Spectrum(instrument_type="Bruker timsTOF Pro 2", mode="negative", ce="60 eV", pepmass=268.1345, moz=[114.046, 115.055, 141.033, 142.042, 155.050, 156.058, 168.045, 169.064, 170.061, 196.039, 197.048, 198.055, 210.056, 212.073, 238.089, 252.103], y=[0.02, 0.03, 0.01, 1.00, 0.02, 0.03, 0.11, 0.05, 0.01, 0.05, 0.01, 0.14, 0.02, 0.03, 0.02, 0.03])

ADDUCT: [M-H]-
NEUTRAL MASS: 269.1416
PRECURSOR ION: C17H18NO2-
FORMULA: C17H19NO2
RDBE: 9
GROUPS: amide; phenol; benzene ring; pyrrolidine
SMILES: c1c(O)ccc2c(C(=O)N3CCC(C)C3C)cccc12
